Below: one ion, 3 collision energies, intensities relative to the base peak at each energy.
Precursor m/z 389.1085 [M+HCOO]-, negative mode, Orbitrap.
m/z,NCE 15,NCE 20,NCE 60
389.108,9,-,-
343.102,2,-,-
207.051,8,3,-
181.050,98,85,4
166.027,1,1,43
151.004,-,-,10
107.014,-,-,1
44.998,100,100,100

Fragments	181.050 C9H9O4-; 166.027 C8H6O4-; 44.998 CHO2-
Formula	C15H20O9
Class	Tannins
Smiles	COC(=O)c1ccc(OC2OC(CO)C(O)C(O)C2O)c(OC)c1
Name	Methyl vanillate glucoside
